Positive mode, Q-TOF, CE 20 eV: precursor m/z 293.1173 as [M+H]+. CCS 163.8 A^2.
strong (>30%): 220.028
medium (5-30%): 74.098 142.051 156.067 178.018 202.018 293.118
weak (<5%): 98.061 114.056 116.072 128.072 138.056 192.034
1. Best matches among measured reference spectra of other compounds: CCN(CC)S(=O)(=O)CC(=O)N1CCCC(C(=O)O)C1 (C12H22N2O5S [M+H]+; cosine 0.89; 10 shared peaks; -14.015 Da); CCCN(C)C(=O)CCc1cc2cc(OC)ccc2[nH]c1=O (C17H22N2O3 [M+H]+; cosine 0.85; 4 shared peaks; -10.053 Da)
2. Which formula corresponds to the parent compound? C11H20N2O5S
3. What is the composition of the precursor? C11H21N2O5S+
4. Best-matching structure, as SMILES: CCN(CC)S(=O)(=O)CC(=O)N1CCC(C(=O)O)C1
5. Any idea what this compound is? 1-[2-(diethylsulfamoyl)acetyl]pyrrolidine-3-carboxylic acid
